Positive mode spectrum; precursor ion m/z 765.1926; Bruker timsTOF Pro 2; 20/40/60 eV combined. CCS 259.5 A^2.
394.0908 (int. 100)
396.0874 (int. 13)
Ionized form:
[2M+Na]+
Molecular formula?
C17H17ClF3N3O
RDBE:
9
